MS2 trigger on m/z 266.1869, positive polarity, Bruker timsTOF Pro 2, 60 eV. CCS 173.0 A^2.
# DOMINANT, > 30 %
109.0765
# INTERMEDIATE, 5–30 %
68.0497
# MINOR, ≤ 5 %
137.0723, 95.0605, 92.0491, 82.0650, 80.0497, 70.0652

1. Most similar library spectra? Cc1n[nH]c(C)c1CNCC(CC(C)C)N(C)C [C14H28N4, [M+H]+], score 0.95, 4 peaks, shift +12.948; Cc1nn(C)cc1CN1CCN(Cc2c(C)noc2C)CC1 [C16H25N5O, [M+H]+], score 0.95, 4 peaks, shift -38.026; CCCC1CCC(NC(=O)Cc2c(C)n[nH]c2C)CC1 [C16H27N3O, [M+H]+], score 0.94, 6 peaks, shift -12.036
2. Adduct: [M+H]+
3. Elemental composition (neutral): C14H23N3O2
4. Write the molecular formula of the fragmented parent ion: C14H24N3O2+
5. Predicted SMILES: Cc1n[nH]c(C)c1CC(=O)N1CCOC(C(C)C)C1
6. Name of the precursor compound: 2-(3,5-dimethyl-1H-pyrazol-4-yl)-1-[2-(propan-2-yl)morpholin-4-yl]ethan-1-one
